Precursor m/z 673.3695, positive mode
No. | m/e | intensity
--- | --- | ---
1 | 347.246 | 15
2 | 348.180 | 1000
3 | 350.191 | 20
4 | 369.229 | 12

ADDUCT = [2M+Na]+
FORMULA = C18H23N5O
FRAGMENTS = 348.180 C18H23N5NaO+
INSTRUMENT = Bruker timsTOF Pro 2
COLLISION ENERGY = stepped 20/40/60 eV
CCS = 257.9
